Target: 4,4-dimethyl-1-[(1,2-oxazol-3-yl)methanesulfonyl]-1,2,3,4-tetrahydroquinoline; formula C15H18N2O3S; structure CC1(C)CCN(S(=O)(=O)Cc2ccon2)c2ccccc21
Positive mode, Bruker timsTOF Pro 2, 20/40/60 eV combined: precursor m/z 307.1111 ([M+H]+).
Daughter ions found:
s [>30%]: 146.097 [C10H12N+]; 161.121 [C11H15N+] | m [5-30%]: 187.088; 131.074 [C9H9N+]; 118.066 [C8H8N+]; 243.149; 130.066 [C9H8N+]; 307.111 [C15H19N2O3S+]
Ion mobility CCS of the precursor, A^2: 163.9
